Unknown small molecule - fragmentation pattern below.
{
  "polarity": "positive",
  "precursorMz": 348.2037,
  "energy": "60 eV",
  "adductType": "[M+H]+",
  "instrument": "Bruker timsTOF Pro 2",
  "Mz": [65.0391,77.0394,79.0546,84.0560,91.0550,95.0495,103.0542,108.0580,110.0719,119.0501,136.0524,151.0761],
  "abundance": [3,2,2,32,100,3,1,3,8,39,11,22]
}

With [M+H]+ as the ion type, we get M = 348.2037 - 1.0073 = 347.1964.
Candidates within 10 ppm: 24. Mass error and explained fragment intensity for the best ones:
C14H26FN5O4 -1.3 ppm, 99%
C17H25N5O3 +2.0 ppm, 100%
C11H26N9O2P +4.9 ppm, 100%
C22H25N3O -9.6 ppm, 90%
C17H30FNO3S +9.7 ppm, 99%
Parsimony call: C17H25N5O3 (+2.0 ppm, RDBE 8) beats C11H26N9O2P, which covers the fragments equally but needs more heteroatom kinds.
The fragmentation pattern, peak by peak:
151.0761 C9H11O2+, loss of C8H15N5O
136.0524 C6H6N3O+, loss of C11H20N2O2
119.0501 C8H7O+, loss of C9H19N5O2
110.0719 C5H8N3+, loss of C12H18N2O3
91.0550 C7H7+, loss of C10H19N5O3; benzyl/tropylium
84.0560 C3H6N3+, loss of C14H20N2O3
The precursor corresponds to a C17H25N5O3 species with structure CCOc1ccc(C(C)NC(=O)NC(C)c2nncn2C)cc1OC.
The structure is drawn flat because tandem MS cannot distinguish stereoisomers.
